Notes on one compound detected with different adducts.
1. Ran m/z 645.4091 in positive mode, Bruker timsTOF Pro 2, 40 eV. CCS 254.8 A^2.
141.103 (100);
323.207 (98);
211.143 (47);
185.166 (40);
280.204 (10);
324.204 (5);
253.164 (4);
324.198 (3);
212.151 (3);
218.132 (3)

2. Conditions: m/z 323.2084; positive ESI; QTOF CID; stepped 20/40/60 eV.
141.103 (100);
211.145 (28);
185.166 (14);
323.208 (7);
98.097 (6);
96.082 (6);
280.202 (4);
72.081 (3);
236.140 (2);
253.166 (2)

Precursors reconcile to 322.2009 from 645.4091 as [2M+H]+, 322.2011 from 323.2084 as [M+H]+.
Question: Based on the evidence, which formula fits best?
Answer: C16H26N4O3
Question: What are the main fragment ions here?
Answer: from the [2M+H]+ precursor, 323.207 C16H27N4O3+; 211.143 C11H19N2O2+; 185.166 C10H21N2O+; 141.103 C7H13N2O+
Question: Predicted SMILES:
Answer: Cc1noc(C)c1NC(=O)N1CCCC(CNC(=O)C(C)C)C1
